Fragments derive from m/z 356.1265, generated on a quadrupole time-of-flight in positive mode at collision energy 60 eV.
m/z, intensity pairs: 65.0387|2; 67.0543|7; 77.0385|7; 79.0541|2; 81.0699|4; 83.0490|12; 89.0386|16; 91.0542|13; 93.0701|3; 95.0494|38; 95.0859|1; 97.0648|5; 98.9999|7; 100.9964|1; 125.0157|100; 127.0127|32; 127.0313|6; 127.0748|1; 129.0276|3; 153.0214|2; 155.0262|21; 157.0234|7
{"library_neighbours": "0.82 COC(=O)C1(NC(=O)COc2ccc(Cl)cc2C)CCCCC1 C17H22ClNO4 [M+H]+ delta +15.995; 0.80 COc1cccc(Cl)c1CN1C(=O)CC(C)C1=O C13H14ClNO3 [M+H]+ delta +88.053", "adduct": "[M+H]+", "candidate_formulas": "C17H22ClNO5 (+1.6 ppm), C10H20Cl2FN9 (-3.0 ppm), C13H15F2N7O3 (-3.4 ppm); 79 CHNOPSFCl formulas within 10 ppm", "formula": "C17H22ClNO5", "precursor_ion": "C17H23ClNO5+", "fragments": "155.0262 C8H8ClO+; 125.0157 C7H6Cl+; 95.0494 C6H7O+; 91.0542 C7H7+; 89.0386 C7H5+", "diagnostic_ions": "125.0157 = chlorobenzyl; 91.0542 = benzyl/tropylium; 77.0385 = phenyl", "groups": "carboxylic acid, amide, methoxy, benzene ring, aryl chloride", "smiles": "COc1ccc(Cl)cc1CC(=O)NCC(C(=O)O)C1CCOCC1"}
